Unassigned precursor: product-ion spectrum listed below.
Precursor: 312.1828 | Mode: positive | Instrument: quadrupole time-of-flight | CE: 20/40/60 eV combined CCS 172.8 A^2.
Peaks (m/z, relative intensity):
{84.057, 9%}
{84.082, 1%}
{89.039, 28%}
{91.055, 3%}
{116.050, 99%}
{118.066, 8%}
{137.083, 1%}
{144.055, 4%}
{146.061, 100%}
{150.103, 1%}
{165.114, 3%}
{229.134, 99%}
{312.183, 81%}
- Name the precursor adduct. [M+H]+
- How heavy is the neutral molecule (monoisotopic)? 311.1746
- Formula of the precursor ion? C17H22N5O+
- Which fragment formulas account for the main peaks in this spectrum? 229.134 C14H17N2O+, 146.061 C9H8NO+, 116.050 C8H6N+, 89.039 C7H5+, 84.057 C3H6N3+
- Give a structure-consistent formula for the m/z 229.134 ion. C14H17N2O+
- Going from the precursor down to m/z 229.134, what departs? C3H5N3
- Marker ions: 91.055 = benzyl/tropylium
- Based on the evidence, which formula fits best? C17H21N5O
- Rings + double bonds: 10
- Can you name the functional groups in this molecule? methoxy; tertiary amine; nitrile; benzene ring; piperidine
- Candidate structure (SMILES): COc1ccc(C#N)cc1CN1CCCCC1c1n[nH]c(C)n1
- Name: 4-methoxy-3-{[2-(5-methyl-1H-1,2,4-triazol-3-yl)piperidin-1-yl]methyl}benzonitrile
